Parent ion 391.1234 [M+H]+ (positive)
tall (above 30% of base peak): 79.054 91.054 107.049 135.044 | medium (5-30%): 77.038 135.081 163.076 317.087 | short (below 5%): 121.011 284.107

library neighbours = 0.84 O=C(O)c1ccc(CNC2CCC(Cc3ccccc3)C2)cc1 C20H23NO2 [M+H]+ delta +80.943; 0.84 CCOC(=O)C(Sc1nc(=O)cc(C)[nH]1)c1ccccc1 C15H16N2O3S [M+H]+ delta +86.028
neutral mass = 390.1150
formula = C21H18N4O2S
precursor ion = C21H19N4O2S+
fragments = 317.087 C18H13N4S+; 163.076 C10H11O2+; 135.081 C9H11O+; 135.044 C8H7O2+; 107.049 C7H7O+; 91.054 C7H7+; 79.054 C6H7+; 77.038 C6H5+
smiles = CCOC(=O)C(Sc1ncnc2c1cnn2-c1ccccc1)c1ccccc1
name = ethyl 2-phenyl-2-({1-phenyl-1H-pyrazolo[3,4-d]pyrimidin-4-yl}sulfanyl)acetate
instrument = Bruker timsTOF Pro 2
collision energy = 40 eV
ccs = 191.7
